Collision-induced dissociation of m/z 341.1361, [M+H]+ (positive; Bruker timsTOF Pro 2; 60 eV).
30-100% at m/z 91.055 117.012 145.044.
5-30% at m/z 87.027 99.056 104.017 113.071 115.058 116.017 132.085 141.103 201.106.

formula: C16H24N2O2S2
smiles: CCC1CN(C(=O)NCCS(=O)Cc2ccccc2)CCS1
